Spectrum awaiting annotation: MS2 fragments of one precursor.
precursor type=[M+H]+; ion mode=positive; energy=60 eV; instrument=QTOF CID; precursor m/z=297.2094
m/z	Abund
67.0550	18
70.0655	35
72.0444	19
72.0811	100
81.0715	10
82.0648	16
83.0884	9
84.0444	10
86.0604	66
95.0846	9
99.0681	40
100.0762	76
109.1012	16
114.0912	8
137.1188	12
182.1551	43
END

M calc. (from [M+H]+): 297.2094 - 1.0073 = 296.2021 Da
Neutral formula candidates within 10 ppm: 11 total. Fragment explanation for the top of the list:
C15H25FN4O +3.0 ppm, 98%
C15H28N4S -4.5 ppm, 89%
C18H24N4 +6.8 ppm, 89%
For C15H25FN4O, m/z 182.1551 corresponds to C11H20NO+; C18H24N4 offers no such fragment.
Of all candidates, C15H25FN4O explains the product ions best (+3.0 ppm, RDBE 5).
My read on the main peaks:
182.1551 C11H20NO+, loss of C4H6FN3
109.1012 C8H13+, loss of C7H13FN4O
100.0762 C5H10NO+, loss of C10H16FN3; methylene-morpholinium
86.0604 C4H8NO+, loss of C11H18FN3
82.0648 C5H8N+, loss of C10H18FN3O
72.0811 C4H10N+, loss of C11H16FN3O
72.0444 C3H6NO+, loss of C12H20FN3
70.0655 C4H8N+, loss of C11H18FN3O
67.0550 C5H7+, loss of C10H19FN4O
Note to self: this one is FCCn1ncnc1CN1CCOC(C2CCCCC2)C1, C15H25FN4O.
Can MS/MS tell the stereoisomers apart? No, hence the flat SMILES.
